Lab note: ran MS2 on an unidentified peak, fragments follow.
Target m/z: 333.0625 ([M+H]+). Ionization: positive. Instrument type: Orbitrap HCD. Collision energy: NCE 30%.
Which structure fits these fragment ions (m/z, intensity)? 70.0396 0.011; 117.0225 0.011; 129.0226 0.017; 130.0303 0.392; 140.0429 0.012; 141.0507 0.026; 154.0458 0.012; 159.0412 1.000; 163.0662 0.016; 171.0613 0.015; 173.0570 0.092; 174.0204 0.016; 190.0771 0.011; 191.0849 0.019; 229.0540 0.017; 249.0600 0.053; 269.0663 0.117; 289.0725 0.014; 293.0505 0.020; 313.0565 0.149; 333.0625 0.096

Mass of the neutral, [M+H]+ basis: 333.0625 - 1.0073 = 332.0552 Da
5 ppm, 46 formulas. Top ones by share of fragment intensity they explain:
C12H11F3N4O2S -0.8 ppm, 100%
C10H13F4N2O4P +1.0 ppm, 97%
C14H9FN4O5 -1.4 ppm, 96%
C9H9F5N4O4 +2.5 ppm, 97%
C12H11F3N4O2S and C9H9F5N4O4 tie on the fragments. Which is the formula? C12H11F3N4O2S (-0.8 ppm, RDBE 8).
Assign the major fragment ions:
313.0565 C12H11F2N4O2S+, loss of hydrogen fluoride (FH)
269.0663 C11H11F2N4S+, loss of CHFO2
249.0600 C11H10FN4S+, loss of CH2F2O2
159.0412 C8H6F3+, loss of C4H6N4O2S
This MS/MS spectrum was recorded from COC(=O)Nc1nc(SCc2cccc(C(F)(F)F)c2)n[nH]1, which has the formula C12H11F3N4O2S.
